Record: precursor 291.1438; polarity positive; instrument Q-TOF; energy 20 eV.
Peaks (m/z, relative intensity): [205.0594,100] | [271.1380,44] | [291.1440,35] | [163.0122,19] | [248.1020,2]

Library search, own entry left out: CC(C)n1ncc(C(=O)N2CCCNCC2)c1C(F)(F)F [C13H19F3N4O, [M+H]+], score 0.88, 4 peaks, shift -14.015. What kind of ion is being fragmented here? [M+H]+. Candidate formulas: C12H17F3N4O (+3.7 ppm), C12H20F2N4S (-4.0 ppm), C17H22O2S (+8.5 ppm), C11H19FN4O4 (-8.7 ppm); 21 CHNOPSFCl formulas within 10 ppm. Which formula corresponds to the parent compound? C12H17F3N4O. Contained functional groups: amide; secondary amine; piperazine; pyrazole; trifluoromethyl. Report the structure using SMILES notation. CC(C)n1ncc(C(=O)N2CCNCC2)c1C(F)(F)F.
